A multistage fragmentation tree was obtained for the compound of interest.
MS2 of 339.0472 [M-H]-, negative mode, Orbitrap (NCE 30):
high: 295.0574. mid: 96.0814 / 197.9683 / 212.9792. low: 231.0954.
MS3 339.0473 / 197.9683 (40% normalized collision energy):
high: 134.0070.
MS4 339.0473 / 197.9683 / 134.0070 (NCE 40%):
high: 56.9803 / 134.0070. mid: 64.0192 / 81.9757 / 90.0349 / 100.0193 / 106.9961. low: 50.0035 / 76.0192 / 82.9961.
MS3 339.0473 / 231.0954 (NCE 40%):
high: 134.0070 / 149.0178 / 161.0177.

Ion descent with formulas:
C14H15N2O4S2-, minus C7H11NO2 gives C7H4NO2S2-, minus O2S gives C7H4NS-
Q: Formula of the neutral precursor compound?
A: C14H16N2O4S2
Q: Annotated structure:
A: CCC1C(C(=O)O)CCN1S(=O)(=O)c1cnc2ccsc2c1
